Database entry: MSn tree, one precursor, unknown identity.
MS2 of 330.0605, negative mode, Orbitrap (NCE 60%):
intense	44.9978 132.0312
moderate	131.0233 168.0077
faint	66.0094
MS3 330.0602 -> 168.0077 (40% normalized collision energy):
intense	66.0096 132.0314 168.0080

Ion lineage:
C11H13ClN5O5- -(C6H10O5)-> C5H3ClN5-
Question: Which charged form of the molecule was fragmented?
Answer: [M+HCOO]-
Question: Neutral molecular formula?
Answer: C10H12ClN5O3
Question: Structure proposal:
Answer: Nc1nc(Cl)nc2c1ncn2C1CC(O)C(CO)O1
Question: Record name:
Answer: Cladribine
